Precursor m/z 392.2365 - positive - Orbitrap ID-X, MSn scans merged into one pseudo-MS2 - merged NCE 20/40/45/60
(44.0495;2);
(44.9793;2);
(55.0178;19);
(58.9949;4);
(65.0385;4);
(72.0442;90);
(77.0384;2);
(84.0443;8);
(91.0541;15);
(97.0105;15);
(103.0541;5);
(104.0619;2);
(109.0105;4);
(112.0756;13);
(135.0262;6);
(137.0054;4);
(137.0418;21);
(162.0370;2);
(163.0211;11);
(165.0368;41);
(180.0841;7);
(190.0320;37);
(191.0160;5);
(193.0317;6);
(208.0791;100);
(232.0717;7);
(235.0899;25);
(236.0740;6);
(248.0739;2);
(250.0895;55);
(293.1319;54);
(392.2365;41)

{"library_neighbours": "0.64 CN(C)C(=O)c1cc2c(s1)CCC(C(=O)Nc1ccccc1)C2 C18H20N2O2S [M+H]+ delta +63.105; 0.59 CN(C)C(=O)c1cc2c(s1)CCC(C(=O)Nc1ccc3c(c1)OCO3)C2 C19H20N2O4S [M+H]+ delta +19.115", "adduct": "[M+H]+", "neutral_mass": "391.2293", "formula": "C21H33N3O2S", "name": "N2,N2-DIMETHYL-N5-[3-(4-METHYLPIPERIDIN-1-YL)PROPYL]-4,5,6,7-TETRAHYDRO-1-BENZOTHIOPHENE-2,5-DICARBOXAMIDE", "smiles": "CC1CCN(CCCNC(=O)C2CCc3sc(C(=O)N(C)C)cc3C2)CC1"}
